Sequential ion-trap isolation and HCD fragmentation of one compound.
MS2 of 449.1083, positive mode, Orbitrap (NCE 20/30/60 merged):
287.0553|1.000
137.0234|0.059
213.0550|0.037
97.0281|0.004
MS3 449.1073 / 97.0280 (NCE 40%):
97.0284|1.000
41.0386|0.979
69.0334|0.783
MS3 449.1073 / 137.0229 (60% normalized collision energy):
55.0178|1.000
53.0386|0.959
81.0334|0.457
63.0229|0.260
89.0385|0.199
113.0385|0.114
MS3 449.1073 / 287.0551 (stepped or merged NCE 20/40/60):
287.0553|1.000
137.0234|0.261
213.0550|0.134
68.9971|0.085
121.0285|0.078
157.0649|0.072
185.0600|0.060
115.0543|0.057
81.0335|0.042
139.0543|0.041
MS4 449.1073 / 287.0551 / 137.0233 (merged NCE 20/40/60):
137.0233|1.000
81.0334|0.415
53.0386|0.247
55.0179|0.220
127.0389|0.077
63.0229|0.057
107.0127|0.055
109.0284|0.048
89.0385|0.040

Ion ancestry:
C21H21O11+, minus C16H16O9 gives C5H5O2+
C21H21O11+, minus C6H10O5 gives C15H11O6+
How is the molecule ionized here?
[M]+
What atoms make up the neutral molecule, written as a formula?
C21H21O11+
Q: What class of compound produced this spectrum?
Flavonoids / Flavonoid glycosides
Structure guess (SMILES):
OCC1OC(Oc2cc3c(O)cc(O)cc3[o+]c2-c2ccc(O)c(O)c2)C(O)C(O)C1O
Source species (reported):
Vitis vinifera, Vaccinium myrtillus, Allium cepa, Punica granatum, among others
